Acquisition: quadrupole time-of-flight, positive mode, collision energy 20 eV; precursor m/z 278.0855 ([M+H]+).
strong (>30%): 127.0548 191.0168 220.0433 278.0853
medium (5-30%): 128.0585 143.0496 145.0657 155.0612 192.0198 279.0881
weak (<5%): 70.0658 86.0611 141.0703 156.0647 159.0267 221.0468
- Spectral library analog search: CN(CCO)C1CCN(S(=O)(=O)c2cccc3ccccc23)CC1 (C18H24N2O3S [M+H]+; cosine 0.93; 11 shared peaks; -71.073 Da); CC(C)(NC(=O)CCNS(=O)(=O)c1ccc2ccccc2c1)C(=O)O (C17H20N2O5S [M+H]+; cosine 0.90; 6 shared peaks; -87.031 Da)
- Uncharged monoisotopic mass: 277.0773
- Candidate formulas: C9H18F3NOS2 (+0.1 ppm), C14H15NO3S (+3.5 ppm), C8H17F2NO5S (-4.8 ppm), C9H16ClN5OS (+6.5 ppm), C7H12FN7O2S (+9.0 ppm); 30 CHNOPSFCl formulas within 10 ppm
- Elemental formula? C14H15NO3S
- Assign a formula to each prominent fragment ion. 220.0433 C11H10NO2S+; 191.0168 C10H7O2S+; 127.0548 C10H7+; 86.0611 C4H8NO+
- Report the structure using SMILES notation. O=S(=O)(c1cccc2ccccc12)N1CC(CO)C1
